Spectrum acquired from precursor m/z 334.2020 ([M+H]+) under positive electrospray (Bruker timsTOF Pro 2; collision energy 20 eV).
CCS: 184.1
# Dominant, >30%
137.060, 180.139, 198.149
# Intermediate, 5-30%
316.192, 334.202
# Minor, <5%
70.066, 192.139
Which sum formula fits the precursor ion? C19H28NO4+
Determine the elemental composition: C19H27NO4
Compound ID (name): N-cyclopropyl-N-[(4-hydroxy-3-methoxyphenyl)methyl]-2-[(1S,2R)-2-hydroxycyclohexyl]acetamide
Putative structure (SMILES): C(c1ccc(O)c(OC)c1)N(C(=O)CC1CCCCC1O)C1CC1
